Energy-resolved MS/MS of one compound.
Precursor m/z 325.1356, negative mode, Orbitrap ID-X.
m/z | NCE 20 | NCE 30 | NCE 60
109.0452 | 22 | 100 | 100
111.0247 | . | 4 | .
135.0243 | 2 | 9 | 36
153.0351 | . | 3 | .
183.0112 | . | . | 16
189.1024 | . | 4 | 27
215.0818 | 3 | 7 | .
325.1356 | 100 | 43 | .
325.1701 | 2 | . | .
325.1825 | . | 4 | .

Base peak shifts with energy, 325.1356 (C19H18FN2O2-) first, then 109.0452 (C7H6F-) at the top of the ramp.
1. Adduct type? [M-H]-
2. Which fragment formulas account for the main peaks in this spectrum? 189.1024 C11H13N2O-, 109.0452 C7H6F-
3. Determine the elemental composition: C19H19FN2O2
4. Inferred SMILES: C1(=O)CCCN1c1cc(NC(=O)Cc2ccc(F)cc2)ccc1C
